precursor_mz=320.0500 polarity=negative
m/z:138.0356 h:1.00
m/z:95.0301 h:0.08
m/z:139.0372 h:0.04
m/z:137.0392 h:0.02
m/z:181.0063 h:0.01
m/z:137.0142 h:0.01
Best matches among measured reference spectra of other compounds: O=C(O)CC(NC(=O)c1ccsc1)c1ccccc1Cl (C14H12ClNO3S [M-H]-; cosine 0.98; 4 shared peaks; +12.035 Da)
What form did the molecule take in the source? [M-H]-
Enter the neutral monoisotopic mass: 321.0568
Provide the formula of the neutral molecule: C16H13ClFNO3
Peak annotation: 138.0356 C7H5FNO-, 95.0301 C6H4F-
What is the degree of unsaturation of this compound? 10
Can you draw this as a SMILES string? O=C(O)CC(NC(=O)c1ccc(F)cc1)c1cccc(Cl)c1
Instrument: Bruker timsTOF Pro 2
Energy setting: 40 eV
Collision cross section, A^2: 176.1
